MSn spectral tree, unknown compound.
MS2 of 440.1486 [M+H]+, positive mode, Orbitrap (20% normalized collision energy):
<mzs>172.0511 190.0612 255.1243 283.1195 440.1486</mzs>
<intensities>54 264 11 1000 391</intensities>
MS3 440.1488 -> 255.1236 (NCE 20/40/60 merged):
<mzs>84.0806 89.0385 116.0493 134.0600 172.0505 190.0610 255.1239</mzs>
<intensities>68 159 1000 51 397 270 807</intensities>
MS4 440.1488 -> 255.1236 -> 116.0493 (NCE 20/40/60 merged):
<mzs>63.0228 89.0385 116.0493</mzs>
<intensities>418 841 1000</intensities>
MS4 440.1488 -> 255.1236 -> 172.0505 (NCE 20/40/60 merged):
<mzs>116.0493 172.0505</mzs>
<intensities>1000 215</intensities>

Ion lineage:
C22H23ClN5O3+ -(C8H8ClNO2)-> C14H15N4O+ -(C6H9N3O)-> C8H6N+
C22H23ClN5O3+ -(C8H8ClNO2)-> C14H15N4O+ -(C5H9N)-> C9H6N3O+
1. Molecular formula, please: C22H22ClN5O3
2. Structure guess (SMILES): COc1ccc(Cl)cc1NC(=O)C1CCCN(C(=O)c2cc(-c3ccccn3)n[nH]2)C1
3. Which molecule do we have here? N-(5-CHLORO-2-METHOXYPHENYL)-1-[5-(PYRIDIN-2-YL)-1H-PYRAZOLE-3-CARBONYL]PIPERIDINE-3-CARBOXAMIDE
